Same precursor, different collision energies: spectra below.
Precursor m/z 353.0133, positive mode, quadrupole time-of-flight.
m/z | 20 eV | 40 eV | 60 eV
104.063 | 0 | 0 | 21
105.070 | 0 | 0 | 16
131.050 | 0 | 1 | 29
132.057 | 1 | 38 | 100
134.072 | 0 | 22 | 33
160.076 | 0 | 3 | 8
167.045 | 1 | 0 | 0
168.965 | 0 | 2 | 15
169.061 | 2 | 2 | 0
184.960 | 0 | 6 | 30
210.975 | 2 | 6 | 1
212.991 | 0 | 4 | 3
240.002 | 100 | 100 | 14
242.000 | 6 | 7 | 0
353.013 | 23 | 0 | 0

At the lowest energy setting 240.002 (C10H11BrNO+) is the base peak; at the highest, 132.057 (C9H8O+) is.
ADDUCT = [M+H]+
FRAGMENTS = 240.002 C10H11BrNO+, 184.960 C7H6BrO+, 168.965 C7H6Br+, 134.072 C9H10O+, 132.057 C9H8O+, 131.050 C9H7O+, 105.070 C8H9+, 104.063 C8H8+
FORMULA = C14H13BrN2O4
SMILES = O=C(O)c1coc(CN2CCOc3cc(Br)ccc3C2)n1
